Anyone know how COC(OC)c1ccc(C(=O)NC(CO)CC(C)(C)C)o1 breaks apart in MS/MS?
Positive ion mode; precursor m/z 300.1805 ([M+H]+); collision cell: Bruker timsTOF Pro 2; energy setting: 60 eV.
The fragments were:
<mz>95.0134 122.0242 111.0448 75.0452 123.0084 154.0506 98.0370 81.0347</mz>
<int>100 23 23 19 17 15 11 6</int>
CCS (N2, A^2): 173.1
